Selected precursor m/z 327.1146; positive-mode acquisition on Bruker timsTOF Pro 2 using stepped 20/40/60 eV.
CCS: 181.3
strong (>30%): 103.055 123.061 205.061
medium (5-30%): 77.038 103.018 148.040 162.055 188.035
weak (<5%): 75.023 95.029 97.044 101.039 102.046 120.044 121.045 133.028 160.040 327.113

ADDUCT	[M+H]+
NEUTRAL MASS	326.1067
PRECURSOR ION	C18H16FN2O3+
DIAGNOSTIC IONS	77.038 = phenyl
FORMULA	C18H15FN2O3
SMILES	CC(NC(=O)c1ccc2c(c1)C(=O)N(C)C2=O)c1cccc(F)c1
